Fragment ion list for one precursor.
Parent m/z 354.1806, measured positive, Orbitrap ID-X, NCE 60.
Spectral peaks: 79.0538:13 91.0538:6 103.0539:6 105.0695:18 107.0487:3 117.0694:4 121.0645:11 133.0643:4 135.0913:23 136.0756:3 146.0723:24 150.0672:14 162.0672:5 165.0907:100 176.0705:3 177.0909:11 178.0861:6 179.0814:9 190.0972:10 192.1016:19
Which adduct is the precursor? [M+H]+
Uncharged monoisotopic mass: 353.1739
Q: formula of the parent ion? C20H24N3O3+
Fragmentation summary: 192.1016 C11H14NO2+, 165.0907 C10H13O2+, 135.0913 C8H11N2+
Annotation, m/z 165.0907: C10H13O2+
How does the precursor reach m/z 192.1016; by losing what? C9H10N2O
Which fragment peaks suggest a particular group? 121.0645 = methoxybenzyl; 91.0538 = benzyl/tropylium
Formula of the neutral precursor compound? C20H23N3O3
Unsaturation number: 11
Key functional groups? amide, methoxy, benzene ring
Candidate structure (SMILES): COc1cc2c(cc1OC)CN(C(=O)c1cc3c(nn1)CCCC3)CC2
